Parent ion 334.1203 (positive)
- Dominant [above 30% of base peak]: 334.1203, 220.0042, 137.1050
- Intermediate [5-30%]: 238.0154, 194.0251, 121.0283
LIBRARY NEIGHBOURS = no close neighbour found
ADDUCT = [M+Na]+
CANDIDATE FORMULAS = C11H22FN3O4S (-1.4 ppm), C14H21N3O3S (+2.3 ppm), C13H26ClNO3S (-3.6 ppm), C11H20ClF2N5O (-4.4 ppm), C17H17F4N (+4.4 ppm); 17 CHNOPSFCl formulas within 5 ppm
FORMULA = C14H21N3O3S
NAME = tolazamide
SMILES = Cc1ccc(S(=O)(=O)NC(=O)NN2CCCCCC2)cc1
INSTRUMENT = Orbitrap ID-X
COLLISION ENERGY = 20% (normalized)
